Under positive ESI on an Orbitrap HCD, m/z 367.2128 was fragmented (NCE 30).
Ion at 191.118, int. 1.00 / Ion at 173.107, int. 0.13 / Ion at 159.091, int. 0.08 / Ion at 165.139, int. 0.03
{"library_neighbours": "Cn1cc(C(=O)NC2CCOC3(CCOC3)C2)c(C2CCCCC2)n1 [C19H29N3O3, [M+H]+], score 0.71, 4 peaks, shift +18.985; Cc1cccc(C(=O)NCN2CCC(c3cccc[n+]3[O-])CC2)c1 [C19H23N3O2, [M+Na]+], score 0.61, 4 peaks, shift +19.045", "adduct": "[M+H]+", "candidate_formulas": "C21H26N4O2 (-0.1 ppm), C12H28FN8O2P (-0.4 ppm), C13H30N6O4S (+1.6 ppm); 20 CHNOPSFCl formulas within 5 ppm", "formula": "C21H26N4O2", "smiles": "Cn1cc(C(=O)NCCC2C(=O)Nc3ccccc32)c(C2CCCCC2)n1"}
